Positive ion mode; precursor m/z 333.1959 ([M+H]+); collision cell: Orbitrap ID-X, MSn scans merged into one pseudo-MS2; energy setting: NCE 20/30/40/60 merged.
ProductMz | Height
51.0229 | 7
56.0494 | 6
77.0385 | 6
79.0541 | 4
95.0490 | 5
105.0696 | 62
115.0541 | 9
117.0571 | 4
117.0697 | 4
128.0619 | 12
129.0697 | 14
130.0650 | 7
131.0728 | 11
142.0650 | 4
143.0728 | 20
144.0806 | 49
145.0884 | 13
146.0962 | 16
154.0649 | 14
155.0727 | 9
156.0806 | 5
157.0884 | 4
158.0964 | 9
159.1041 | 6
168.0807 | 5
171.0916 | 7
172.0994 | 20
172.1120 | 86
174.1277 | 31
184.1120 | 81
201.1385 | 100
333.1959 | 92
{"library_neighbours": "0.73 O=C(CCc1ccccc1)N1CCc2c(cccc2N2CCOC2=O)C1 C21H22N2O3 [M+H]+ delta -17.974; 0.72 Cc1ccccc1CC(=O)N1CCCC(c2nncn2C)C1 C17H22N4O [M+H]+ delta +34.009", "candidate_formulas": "C14H25F5N2O (-0.2 ppm), C22H24N2O (-0.7 ppm), C14H28N4O3S (+1.2 ppm), C14H26ClFN6 (-1.6 ppm), C9H23F3N8O2 (-3.0 ppm); 12 CHNOPSFCl formulas within 5 ppm", "formula": "C22H24N2O", "smiles": "CCn1cc2c3c(cccc31)CN(C(=O)Cc1ccccc1C)CC2", "name": "1-(1-ETHYL-1,3,4,6-TETRAHYDRO-5H-AZEPINO[5,4,3-CD]INDOL-5-YL)-2-(2-METHYLPHENYL)-1-ETHANONE"}
